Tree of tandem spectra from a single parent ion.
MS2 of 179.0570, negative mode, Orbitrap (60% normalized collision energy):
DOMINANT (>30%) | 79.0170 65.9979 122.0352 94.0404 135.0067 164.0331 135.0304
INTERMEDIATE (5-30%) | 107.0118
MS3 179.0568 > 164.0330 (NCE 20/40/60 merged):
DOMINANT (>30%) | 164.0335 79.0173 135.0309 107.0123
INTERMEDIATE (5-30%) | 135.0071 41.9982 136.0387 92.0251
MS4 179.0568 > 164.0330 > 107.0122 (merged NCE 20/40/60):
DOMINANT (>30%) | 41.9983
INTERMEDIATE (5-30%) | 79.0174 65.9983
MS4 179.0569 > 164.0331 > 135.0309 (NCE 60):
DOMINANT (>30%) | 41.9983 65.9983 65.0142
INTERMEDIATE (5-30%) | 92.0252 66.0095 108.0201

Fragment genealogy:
C7H7N4O2- -(CH3)-> C6H4N4O2- -(C2H3NO)-> C4HN3O-
C7H7N4O2- -(CH3)-> C6H4N4O2- -(CHO)-> C5H3N4O-
- Precursor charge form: [M-H]-
- Molecular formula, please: C7H8N4O2
- Into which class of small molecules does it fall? Imidazopyrimidines / Purines and purine derivatives
- Compound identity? theophylline
- Which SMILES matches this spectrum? Cn1c(=O)c2[nH]cnc2n(C)c1=O
- Producer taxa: Paullinia cupana, Ilex paraguariensis, Theobroma cacao and 12 more
